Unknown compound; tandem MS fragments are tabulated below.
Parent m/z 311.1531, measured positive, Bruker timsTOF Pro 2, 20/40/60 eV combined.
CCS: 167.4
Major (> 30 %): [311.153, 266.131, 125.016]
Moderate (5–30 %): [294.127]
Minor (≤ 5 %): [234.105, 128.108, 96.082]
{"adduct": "[M+H]+", "formula": "C16H23ClN2O2", "smiles": "NC(=O)C(O)C1CCN(CCCc2ccc(Cl)cc2)CC1"}
